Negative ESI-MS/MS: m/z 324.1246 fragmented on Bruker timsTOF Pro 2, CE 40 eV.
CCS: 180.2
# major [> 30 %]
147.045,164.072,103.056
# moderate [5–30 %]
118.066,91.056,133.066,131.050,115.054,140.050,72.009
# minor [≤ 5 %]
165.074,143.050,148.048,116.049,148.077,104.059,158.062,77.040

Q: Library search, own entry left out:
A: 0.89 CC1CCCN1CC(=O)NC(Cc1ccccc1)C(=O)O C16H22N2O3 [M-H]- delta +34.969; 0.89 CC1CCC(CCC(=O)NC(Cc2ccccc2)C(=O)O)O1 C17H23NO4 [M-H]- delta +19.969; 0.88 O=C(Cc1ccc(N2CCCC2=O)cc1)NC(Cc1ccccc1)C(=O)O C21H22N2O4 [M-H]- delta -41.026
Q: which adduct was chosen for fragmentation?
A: [M-H]-
Q: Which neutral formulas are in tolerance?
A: C12H25ClN3O3P (-1.0 ppm), C19H19NO4 (+1.4 ppm), C14H19F4NO3 (+5.4 ppm), C10H18F3N7S (+6.9 ppm), C12H24NO7P (+8.7 ppm); 45 CHNOPSFCl formulas within 10 ppm
Q: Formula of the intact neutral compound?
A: C19H19NO4
Q: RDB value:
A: 11
Q: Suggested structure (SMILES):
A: O=C(CC1OCc2ccccc21)NC(Cc1ccccc1)C(=O)O
Q: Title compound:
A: (2R)-2-[2-(1,3-dihydro-2-benzofuran-1-yl)acetamido]-3-phenylpropanoic acid
